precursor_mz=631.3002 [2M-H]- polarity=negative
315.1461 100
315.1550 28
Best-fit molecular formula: C16H20N4O3
Instrument: Bruker timsTOF Pro 2
Collision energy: stepped 20/40/60 eV
CCS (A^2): 241.9
